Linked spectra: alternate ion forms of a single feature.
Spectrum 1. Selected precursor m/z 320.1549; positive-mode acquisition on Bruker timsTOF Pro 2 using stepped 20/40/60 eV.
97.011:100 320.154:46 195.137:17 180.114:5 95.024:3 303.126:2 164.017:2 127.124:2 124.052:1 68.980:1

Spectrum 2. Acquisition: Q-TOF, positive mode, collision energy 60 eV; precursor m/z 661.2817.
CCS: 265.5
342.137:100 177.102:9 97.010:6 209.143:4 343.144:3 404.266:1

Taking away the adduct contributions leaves 319.1476 from 320.1549 as [M+H]+; 319.1462 from 661.2817 as [2M+Na]+.
Question: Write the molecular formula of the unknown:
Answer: C15H21N5OS
Question: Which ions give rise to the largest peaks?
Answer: from the [M+H]+ precursor, 97.011 C5H5S+; 95.024 C4H3N2O+
Question: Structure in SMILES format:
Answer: CC(N)C1CCCN(C(=O)c2cn(Cc3cccs3)nn2)C1
